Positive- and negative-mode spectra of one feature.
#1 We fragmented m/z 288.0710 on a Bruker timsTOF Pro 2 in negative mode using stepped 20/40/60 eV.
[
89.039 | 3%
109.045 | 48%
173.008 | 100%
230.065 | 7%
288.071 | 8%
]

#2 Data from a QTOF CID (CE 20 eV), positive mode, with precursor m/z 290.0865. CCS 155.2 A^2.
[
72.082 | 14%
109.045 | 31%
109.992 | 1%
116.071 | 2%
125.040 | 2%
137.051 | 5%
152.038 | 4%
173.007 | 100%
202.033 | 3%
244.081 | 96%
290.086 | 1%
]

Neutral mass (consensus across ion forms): 289.0783 from 288.0710 as [M-H]-; 289.0792 from 290.0865 as [M+H]+
From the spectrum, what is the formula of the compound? C12H16FNO4S
For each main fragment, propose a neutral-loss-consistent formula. from the [M+H]+ precursor, 244.081 C11H15FNO2S+; 173.007 C7H6FO2S+; 137.051 C4H11NO2S+; 109.045 C7H6F+; 72.082 C4H10N+
SMILES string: CCCN(CC(=O)O)S(=O)(=O)c1ccc(F)cc1C
Name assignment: 2-(N-propyl-4-fluoro-2-methylbenzenesulfonamido)acetic acid
